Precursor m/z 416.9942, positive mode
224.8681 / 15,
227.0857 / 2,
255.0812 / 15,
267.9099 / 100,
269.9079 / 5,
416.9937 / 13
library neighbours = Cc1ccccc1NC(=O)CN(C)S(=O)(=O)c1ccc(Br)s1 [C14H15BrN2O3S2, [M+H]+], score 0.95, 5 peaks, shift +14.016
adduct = [M+H]+
formula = C15H17BrN2O3S2
smiles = CCc1ccccc1NC(=O)CN(C)S(=O)(=O)c1ccc(Br)s1
instrument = Bruker timsTOF Pro 2
collision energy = 20 eV
ccs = 185.3
